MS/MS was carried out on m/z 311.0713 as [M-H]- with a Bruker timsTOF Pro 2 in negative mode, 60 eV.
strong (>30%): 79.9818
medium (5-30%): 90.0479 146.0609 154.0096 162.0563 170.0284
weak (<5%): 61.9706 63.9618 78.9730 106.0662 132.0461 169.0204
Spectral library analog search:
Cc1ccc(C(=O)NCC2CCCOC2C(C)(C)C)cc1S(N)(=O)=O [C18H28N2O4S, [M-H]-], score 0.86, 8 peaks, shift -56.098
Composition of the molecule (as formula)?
C13H16N2O5S
Main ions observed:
170.0284 C7H8NO2S-; 154.0096 C7H6O2S-; 146.0609 C9H8NO-; 90.0479 C7H6-; 79.9818 H2NO2S-; 63.9618 O2S-; 61.9706 NOS-
SMILES:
c1(C)cc(C(=O)N2CCC(C(=O)O)C2)ccc1S(N)(=O)=O
